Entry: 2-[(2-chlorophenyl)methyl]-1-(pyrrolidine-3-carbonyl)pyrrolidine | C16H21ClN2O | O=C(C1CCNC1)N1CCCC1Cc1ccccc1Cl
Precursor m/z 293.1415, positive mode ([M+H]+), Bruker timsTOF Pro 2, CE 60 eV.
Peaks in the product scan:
68.0492	4	C4H6N+
69.0338	9	C4H5O+
70.0653	25	C4H8N+
89.0388	8	C7H5+
98.0601	11	C5H8NO+
98.9992	2
115.0546	17	C9H7+
116.0621	20	C9H8+
125.0156	100	C7H6Cl+
128.0629	7	C10H8+
129.0702	23	C10H9+
139.0311	3	C8H8Cl+
142.0786	2	C11H10+
143.0857	5	C11H11+
144.0935	8	C11H12+
151.0315	10	C9H8Cl+
